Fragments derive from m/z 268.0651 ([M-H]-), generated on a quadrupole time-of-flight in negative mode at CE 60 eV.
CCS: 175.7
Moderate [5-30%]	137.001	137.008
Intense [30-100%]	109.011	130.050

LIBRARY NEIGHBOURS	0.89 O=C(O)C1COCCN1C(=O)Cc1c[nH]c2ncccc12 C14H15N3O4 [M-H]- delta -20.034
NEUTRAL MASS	269.0722
FORMULA	C12H15NO4S
FRAGMENTS	130.050 C5H8NO3-; 109.011 C6H5S-
SMILES	Cc1ccc(CC(=O)N2CCOCC2C(=O)O)s1
